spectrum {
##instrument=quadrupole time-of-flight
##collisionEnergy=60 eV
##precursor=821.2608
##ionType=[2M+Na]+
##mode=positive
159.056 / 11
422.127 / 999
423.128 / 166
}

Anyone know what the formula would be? C19H21N5O3S. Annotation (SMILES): CCOc1ccc(-n2ccc(=O)c(C(=O)Nc3nnc(CC(C)C)s3)n2)cc1.
